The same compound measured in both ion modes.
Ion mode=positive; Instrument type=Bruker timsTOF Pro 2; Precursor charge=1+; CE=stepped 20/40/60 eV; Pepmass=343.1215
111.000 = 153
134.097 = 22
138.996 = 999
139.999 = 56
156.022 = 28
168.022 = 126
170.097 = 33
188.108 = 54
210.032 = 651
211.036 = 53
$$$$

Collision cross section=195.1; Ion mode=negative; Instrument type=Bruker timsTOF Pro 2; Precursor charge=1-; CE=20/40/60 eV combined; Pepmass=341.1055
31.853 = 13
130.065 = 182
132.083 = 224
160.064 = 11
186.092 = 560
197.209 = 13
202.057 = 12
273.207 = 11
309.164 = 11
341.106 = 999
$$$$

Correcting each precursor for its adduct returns 342.1142 from 343.1215 as [M+H]+; 342.1128 from 341.1055 as [M-H]-.
{"formula": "C19H19ClN2O2", "fragments": "from the [M-H]- precursor, 186.092 C12H12NO-; 132.083 C9H10N-; 130.065 C9H8N-", "smiles": "c12ccc(NC(=O)CCNC(=O)c3ccccc3Cl)cc1CCC2"}
